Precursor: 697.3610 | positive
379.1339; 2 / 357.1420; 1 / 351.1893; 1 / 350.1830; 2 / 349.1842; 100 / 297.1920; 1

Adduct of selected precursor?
[2M+H]+
Suggest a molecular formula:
C15H23F3N4O2
MS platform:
Bruker timsTOF Pro 2
Collision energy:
20 eV
Collision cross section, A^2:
252.0
